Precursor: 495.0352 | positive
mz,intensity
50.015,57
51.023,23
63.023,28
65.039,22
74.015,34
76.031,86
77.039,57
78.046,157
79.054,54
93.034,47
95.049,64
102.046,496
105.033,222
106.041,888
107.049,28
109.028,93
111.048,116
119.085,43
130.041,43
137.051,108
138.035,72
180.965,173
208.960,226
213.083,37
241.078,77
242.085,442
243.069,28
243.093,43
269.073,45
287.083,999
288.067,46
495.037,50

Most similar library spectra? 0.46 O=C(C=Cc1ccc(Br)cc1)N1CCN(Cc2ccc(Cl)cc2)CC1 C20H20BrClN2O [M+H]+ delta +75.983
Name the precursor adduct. [M+H]+
Which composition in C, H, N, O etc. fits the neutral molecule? C24H16BrFN2O4
Assigned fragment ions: 287.083 C15H12FN2O3+; 242.085 C14H11FN2O+; 102.046 C8H6+
Can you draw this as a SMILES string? O=C(O)Cc1ccc2oc(-c3ccc(NC(=O)C=Cc4ccc(Br)cc4)c(F)c3)nc2c1
Which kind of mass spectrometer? Orbitrap ID-X, MSn scans merged into one pseudo-MS2
CE: merged NCE 20/40/45/60
